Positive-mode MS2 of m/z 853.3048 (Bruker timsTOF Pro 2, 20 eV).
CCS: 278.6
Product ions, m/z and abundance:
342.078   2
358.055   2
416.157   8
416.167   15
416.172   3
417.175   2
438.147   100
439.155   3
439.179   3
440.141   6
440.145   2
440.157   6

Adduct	[2M+Na]+
Formula	C21H25N3O4S
